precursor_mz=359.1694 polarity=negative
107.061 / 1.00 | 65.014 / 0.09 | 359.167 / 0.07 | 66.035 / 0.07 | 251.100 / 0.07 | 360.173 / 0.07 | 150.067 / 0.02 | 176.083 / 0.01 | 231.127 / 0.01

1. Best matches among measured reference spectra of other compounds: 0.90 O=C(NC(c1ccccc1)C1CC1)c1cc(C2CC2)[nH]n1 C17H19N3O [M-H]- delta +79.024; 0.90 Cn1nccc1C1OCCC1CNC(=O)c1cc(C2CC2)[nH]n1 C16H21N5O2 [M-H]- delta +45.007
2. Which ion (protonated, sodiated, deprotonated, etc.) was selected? [M-H]-
3. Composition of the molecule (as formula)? C19H22F2N4O
4. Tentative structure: C1CC1c1cc(C(=O)NC2CCN(Cc3ccc(F)c(F)c3)CC2)n[nH]1
5. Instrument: Bruker timsTOF Pro 2
6. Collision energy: 40 eV
7. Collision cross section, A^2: 200.5
